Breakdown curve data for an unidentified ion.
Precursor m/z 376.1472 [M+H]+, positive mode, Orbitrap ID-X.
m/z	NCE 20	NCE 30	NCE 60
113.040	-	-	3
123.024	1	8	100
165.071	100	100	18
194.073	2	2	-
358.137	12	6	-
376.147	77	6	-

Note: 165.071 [C10H10FO+] is the top peak at low CE, replaced by 123.024 [C7H4FO+] once the energy is high.
Q: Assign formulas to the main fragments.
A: 358.137 C21H22ClFNO+, 165.071 C10H10FO+, 123.024 C7H4FO+
Q: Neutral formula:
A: C21H23ClFNO2
Q: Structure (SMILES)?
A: O=C(CCCN1CCC(O)(c2ccc(Cl)cc2)CC1)c1ccc(F)cc1
Q: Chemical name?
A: haloperidol
